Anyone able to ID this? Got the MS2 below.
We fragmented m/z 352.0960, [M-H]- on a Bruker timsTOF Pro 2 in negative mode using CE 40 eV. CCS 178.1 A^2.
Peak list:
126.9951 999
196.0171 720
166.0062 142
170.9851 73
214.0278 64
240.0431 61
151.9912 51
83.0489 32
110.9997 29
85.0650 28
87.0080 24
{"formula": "C17H20ClNO5", "smiles": "C1CCC(Oc2ccc(Cl)cc2C(=O)N2CCOC(C(=O)O)C2)C1"}
